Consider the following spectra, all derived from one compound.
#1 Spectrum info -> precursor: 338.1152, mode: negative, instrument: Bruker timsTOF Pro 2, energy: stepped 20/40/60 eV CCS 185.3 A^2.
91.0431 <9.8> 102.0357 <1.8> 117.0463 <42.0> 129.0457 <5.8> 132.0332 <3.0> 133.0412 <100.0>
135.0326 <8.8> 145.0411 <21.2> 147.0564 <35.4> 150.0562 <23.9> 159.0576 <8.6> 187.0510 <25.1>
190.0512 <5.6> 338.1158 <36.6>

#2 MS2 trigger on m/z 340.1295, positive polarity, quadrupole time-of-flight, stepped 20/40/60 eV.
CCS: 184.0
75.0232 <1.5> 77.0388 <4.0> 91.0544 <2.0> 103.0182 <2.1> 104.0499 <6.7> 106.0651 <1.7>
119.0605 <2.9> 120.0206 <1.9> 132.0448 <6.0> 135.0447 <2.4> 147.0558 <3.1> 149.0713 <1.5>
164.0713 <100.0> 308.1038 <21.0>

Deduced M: 339.1225 from 338.1152 as [M-H]-; 339.1222 from 340.1295 as [M+H]+.
Q: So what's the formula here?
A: C18H17N3O4
Q: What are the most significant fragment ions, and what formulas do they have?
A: from the [M+H]+ precursor, 308.1038 C17H14N3O3+; 164.0713 C9H10NO2+; 132.0448 C8H6NO+; 104.0499 C7H6N+; 77.0388 C6H5+
Q: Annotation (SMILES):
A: C1(=O)CN(C(=O)CNc2cccc(C(=O)OC)c2)c2ccccc2N1
